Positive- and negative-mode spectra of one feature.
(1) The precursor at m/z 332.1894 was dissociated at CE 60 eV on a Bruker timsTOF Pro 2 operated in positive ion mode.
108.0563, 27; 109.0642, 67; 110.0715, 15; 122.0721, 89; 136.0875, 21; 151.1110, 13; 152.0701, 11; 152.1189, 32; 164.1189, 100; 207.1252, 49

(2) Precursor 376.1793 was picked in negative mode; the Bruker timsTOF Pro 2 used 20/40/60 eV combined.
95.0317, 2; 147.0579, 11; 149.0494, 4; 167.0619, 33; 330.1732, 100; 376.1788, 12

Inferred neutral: 331.1821 from 332.1894 as [M+H]+, 331.1811 from 376.1793 as [M+HCOO]-
{"formula": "C17H22FN5O", "fragments": "from the [M+H]+ precursor, 207.1252 C10H15N4O+; 152.0701 C6H8N4O+; 110.0715 C5H8N3+", "smiles": "O=C(NCCc1nnc2n1CCCCC2)NCc1ccccc1F"}
